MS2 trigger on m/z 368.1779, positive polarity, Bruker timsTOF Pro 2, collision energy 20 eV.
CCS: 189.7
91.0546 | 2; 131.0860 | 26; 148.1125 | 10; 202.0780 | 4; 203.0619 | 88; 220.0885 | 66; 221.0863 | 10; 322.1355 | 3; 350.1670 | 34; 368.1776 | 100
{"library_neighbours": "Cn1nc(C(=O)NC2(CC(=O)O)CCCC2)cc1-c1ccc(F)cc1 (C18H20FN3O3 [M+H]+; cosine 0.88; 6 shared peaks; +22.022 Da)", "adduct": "[M+H]+", "candidate_formulas": "C21H22FN3O2 (+2.8 ppm), C11H20F3N9O2 (+3.9 ppm), C16H23ClFN7 (+5.1 ppm); 56 CHNOPSFCl formulas within 10 ppm", "formula": "C21H22FN3O2", "precursor_ion": "C21H23FN3O2+", "fragments": "350.1670 C21H21FN3O+, 220.0885 C11H11FN3O+, 203.0619 C11H8FN2O+, 148.1125 C10H14N+, 131.0860 C10H11+", "smiles": "C(=O)(NC(CCO)Cc1ccccc1)c1cc(C)n(-c2ccc(F)cc2)n1"}
